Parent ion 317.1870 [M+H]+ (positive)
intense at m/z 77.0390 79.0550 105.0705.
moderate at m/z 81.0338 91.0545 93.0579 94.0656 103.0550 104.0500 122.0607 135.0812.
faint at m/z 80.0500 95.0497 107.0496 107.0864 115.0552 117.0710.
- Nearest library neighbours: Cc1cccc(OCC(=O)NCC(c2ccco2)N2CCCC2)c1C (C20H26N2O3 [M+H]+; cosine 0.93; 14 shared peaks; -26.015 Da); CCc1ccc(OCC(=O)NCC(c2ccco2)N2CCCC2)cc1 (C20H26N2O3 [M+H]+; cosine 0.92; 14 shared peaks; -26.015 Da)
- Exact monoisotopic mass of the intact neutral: 316.1787
- Proposed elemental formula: C18H24N2O3
- Identify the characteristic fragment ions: 77.0390 = phenyl
- Canonical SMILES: o1cccc1C(CNC(=O)COc1cc(C)cc(C)c1)N(C)C
- Instrument: Bruker timsTOF Pro 2
- CE: 60 eV
- Collision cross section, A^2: 182.8
